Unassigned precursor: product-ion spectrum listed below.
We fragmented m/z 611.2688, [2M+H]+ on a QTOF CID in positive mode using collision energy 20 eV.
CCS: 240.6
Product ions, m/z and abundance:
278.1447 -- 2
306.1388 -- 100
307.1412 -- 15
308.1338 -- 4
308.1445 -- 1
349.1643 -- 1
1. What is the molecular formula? C14H19N5OS
2. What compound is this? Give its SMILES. CCc1nc(CN2CCN(c3cnn(C)c3)C(=O)C2)cs1
3. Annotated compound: 4-[(2-ethyl-1,3-thiazol-4-yl)methyl]-1-(1-methyl-1H-pyrazol-4-yl)piperazin-2-one
